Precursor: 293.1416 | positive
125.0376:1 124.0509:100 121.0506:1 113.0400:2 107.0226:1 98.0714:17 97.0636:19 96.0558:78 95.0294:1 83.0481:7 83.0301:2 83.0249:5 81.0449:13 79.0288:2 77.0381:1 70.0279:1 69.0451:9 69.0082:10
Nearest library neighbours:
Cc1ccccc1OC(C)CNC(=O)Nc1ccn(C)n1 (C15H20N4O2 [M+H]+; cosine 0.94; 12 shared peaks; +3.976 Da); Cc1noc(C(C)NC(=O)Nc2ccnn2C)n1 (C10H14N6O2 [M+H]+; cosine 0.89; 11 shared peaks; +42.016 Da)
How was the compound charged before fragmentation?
[M+H]+
Monoisotopic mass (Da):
292.1336
Which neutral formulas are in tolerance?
C16H21ClN2O (+0.3 ppm), C6H19ClF2N8O (+1.7 ppm), C14H17FN4O2 (+2.6 ppm), C17H24S2 (+8.1 ppm); 23 CHNOPSFCl formulas within 10 ppm
Formula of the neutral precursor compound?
C14H17FN4O2
Compound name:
1-[2-(2-fluorophenoxy)propyl]-3-(1-methyl-1H-pyrazol-3-yl)urea
Structure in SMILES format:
CC(CNC(=O)Nc1ccn(C)n1)Oc1ccccc1F
MS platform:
Bruker timsTOF Pro 2
Which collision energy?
60 eV
Collision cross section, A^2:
164.7
